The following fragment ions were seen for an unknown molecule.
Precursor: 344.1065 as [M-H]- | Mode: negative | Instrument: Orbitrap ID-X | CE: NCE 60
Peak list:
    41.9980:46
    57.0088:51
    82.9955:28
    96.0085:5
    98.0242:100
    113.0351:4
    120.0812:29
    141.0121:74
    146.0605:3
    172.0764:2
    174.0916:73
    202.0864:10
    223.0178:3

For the [M-H]- case the neutral comes to 344.1065 + 1.0073 = 345.1138 Da.
My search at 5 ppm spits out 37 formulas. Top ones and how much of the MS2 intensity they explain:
C11H20N7O2PS +0.3 ppm, 99%
C10H16FN9O2S +1.8 ppm, 99%
C17H19N3O3S -2.7 ppm, 99%
C10H24N3O6PS +4.2 ppm, 99%
Equal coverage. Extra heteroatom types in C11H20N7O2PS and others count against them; C17H19N3O3S stands (-2.7 ppm, RDBE 10).
Working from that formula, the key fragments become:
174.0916 C11H12NO-, loss of C6H6N2O2S
141.0121 C5H5N2OS-, loss of C12H13NO2
120.0812 C8H10N-, loss of C9H8N2O3S
98.0242 C4H4NO2-, loss of C13H14N2OS
82.9955 C4H3S-, loss of C13H15N3O3
57.0088 CHN2O-, loss of C16H17NO2S
41.9980 CNO-, loss of C16H18N2O2S; cyanate
Matched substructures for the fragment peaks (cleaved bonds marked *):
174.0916 *CCC(=O)Nc1ccc(C)c(C)c1
141.0121 *NNC(=O)c1cccs1
120.0812 *Nc1ccc(C)c(C)c1
82.9955 *c1cccs1
Identified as Cc1ccc(NC(=O)CCC(=O)NNC(=O)c2cccs2)cc1C (molecular formula C17H19N3O3S).
